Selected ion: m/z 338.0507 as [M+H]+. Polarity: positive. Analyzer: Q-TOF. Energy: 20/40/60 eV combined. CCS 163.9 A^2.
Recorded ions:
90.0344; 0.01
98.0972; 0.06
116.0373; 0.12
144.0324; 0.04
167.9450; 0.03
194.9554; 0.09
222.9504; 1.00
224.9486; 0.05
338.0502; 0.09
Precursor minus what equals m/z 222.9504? C6H13NO
Molecular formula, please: C14H16BrN3O2
Enter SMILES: CC1(CO)CCCN1C(=O)c1cnn2cccc(Br)c12
